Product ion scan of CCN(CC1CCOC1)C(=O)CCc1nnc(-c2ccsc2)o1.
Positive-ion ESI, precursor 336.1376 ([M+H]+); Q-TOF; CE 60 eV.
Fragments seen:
# tall
110.990, 136.022, 110.006
# medium
109.011, 137.019, 153.013, 82.995, 165.012, 151.033, 207.022
# short
124.023, 179.028, 125.017, 118.053, 130.123, 123.001
Collision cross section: 178.6
